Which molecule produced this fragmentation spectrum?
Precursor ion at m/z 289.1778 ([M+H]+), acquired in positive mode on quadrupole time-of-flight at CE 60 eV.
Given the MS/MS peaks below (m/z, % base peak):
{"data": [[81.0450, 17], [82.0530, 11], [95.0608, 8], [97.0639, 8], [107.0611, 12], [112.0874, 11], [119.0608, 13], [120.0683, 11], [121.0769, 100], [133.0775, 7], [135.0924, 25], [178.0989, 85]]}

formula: C14H20N6O
smiles: Cc1cc(NC(=O)NCC2CCn3ccnc3C2)nn1C
